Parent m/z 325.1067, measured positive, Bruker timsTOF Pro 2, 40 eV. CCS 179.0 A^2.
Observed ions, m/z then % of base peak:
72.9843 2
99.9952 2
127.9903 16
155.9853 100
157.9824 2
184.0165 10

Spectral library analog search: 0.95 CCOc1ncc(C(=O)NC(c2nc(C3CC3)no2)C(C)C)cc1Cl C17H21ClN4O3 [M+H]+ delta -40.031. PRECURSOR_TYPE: [M+H]+. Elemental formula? C14H17ClN4O3. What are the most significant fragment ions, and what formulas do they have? 184.0165 C8H7ClNO2+, 155.9853 C6H3ClNO2+, 127.9903 C5H3ClNO+. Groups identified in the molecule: amide, pyridine, aryl chloride. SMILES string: CCOc1ncc(C(=O)N(C)Cc2nc(CC)no2)cc1Cl.
